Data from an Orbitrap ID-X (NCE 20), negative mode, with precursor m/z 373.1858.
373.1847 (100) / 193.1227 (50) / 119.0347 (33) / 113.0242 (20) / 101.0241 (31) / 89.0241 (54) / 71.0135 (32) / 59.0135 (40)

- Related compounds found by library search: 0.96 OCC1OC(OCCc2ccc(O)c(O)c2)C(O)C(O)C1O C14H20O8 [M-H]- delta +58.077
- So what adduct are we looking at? [M-H]-
- Monoisotopic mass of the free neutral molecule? 374.1941
- Molecular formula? C18H30O8
- Fragmentation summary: 193.1227 C12H17O2-, 119.0347 C4H7O4-, 89.0241 C3H5O3-, 71.0135 C3H3O2-, 59.0135 C2H3O2-
- Losses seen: C6H12O6 (a hexose) to 193.1227
- Superclass/class: Lipids and lipid-like molecules > Fatty Acyls > Fatty acyl glycosides
- Natural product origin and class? Fatty acids > Octadecanoids > Jasmonic acids
- Proposed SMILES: CCC=CCC1C(CC(=O)O)CCC1OC1OC(CO)C(O)C(O)C1O
- Known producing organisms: Perilla frutescens
